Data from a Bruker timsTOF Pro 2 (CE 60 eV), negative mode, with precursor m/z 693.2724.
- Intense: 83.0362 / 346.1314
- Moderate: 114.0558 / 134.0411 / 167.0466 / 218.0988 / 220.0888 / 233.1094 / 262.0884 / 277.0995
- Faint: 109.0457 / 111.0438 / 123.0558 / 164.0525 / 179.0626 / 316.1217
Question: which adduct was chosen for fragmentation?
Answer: [2M-H]-
Question: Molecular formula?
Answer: C16H18FN5O3
Question: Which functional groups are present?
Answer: carboxylic acid; amide; benzene ring; pyrrolidine; aryl fluoride
Question: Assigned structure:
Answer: c1cc(CC(C(=O)N2CCC(C(=O)O)C2)n2nnnc2C)ccc1F
